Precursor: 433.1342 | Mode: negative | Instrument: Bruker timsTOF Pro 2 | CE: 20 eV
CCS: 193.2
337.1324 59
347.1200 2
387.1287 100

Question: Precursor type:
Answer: [M+HCOO]-
Question: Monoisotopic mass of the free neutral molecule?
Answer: 388.1365
Question: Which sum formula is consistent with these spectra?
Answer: C18H23ClF2N2O3
Question: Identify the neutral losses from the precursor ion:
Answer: CH2O2 (formic acid from the adduct) to 387.1287
Question: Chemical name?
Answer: N-{[5-chloro-2-(difluoromethoxy)phenyl]methyl}-4-cyclopentylmorpholine-3-carboxamide
Question: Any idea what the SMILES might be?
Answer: O=C(NCc1cc(Cl)ccc1OC(F)F)C1COCCN1C1CCCC1
